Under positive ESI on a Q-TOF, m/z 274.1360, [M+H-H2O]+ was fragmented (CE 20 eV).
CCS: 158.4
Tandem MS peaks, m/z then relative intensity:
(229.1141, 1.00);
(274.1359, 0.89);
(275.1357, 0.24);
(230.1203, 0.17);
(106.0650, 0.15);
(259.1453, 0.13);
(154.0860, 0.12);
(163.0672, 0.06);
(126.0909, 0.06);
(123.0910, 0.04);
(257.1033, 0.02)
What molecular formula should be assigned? C15H18FN3O2
Structure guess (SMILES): N#Cc1ccc(F)cc1CN1CCCC(O)(CC(N)=O)C1
